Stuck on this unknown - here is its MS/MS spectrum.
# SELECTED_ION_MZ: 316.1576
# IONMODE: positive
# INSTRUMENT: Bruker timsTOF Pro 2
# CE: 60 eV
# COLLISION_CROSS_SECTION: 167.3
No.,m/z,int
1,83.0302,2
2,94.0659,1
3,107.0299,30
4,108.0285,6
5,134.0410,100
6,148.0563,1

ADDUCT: [M+H]+
NEUTRAL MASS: 315.1495
PRECURSOR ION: C16H19FN5O+
FORMULA: C16H18FN5O
GROUPS: alcohol; tertiary amine; nitrile; benzene ring; piperidine; aryl fluoride
SMILES: N#Cc1cc(F)ccc1CN1CCCC(O)(Cn2ccnn2)C1
